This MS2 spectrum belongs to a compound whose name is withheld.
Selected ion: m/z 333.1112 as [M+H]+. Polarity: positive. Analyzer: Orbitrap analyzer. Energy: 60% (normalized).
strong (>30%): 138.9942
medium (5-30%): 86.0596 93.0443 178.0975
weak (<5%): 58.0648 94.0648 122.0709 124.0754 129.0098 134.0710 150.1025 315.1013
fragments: 178.0975 C9H12N3O+; 138.9942 C7H4ClO+; 86.0596 C4H8NO+
formula: C16H17ClN4O2
smiles: O=C(NCc1nccc(N2CCOCC2)n1)c1ccccc1Cl
